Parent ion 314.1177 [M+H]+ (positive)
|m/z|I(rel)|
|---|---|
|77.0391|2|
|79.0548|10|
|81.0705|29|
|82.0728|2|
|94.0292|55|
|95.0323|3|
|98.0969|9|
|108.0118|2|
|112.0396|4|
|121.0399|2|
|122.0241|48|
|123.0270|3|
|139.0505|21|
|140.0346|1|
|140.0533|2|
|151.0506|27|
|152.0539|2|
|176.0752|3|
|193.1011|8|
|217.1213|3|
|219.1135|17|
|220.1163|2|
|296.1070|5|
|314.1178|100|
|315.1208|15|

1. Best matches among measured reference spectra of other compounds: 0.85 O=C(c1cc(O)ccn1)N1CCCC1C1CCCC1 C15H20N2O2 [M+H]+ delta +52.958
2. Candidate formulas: C21H15NO2 (+0.5 ppm), C13H19N3O4S (+2.5 ppm), C15H21Cl2N3 (-2.6 ppm), C8H20ClN7O2S (+5.3 ppm), C12H22Cl2FN3O (-6.3 ppm); 45 CHNOPSFCl formulas within 10 ppm
3. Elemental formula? C13H19N3O4S
4. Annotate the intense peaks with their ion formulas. 122.0241 C6H4NO2+, 94.0292 C5H4NO+, 81.0705 C6H9+
5. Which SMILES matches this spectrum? c1(C(=O)NCC2CCCC2NS(C)(=O)=O)ncccc1O
6. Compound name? 3-hydroxy-N-[(2-methanesulfonamidocyclopentyl)methyl]pyridine-2-carboxamide
7. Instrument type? Bruker timsTOF Pro 2
8. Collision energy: 20/40/60 eV combined
9. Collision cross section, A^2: 165.9
